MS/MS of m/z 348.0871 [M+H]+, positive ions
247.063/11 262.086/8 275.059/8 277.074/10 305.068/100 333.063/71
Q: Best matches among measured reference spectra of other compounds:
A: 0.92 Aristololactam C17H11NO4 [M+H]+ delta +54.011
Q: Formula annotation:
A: C20H13NO5
Q: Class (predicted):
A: Organoheterocyclic compounds > Quinolines and derivatives
Q: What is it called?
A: Hydroxysanguinarine
Q: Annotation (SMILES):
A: Cn1c(=O)c2c3c(ccc2c2ccc4cc5c(cc4c21)OCO5)OCO3
Q: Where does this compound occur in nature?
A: Fumaria vaillantii, Fumaria parviflora, Fumaria indica, Chelidonium majus and 12 more
Q: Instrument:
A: Orbitrap ID-X
Q: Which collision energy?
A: 60% (normalized)
